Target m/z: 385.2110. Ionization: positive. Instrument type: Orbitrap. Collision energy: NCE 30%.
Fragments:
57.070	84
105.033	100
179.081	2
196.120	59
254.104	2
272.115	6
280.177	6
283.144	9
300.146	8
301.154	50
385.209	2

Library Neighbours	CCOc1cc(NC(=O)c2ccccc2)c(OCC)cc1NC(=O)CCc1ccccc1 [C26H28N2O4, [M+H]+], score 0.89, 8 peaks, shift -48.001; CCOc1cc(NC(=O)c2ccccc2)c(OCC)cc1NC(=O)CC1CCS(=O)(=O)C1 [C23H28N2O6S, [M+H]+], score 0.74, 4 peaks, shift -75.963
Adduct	[M+H]+
Neutral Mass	384.2049
Candidate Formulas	C18H32F3O3P (-1.0 ppm), C13H27F3N8S (+1.5 ppm), C22H28N2O4 (-3.1 ppm), C18H24N8O2 (+3.9 ppm), C22H34ClFS (-4.3 ppm); 31 CHNOPSFCl formulas within 5 ppm
Formula	C22H28N2O4
Precursor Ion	C22H29N2O4+
Diagnostic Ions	105.033 = benzoyl, 57.070 = butyl cation
Groups	amide; benzene ring
Smiles	CCOc1cc(NC(=O)C(C)(C)C)c(OCC)cc1NC(=O)c1ccccc1
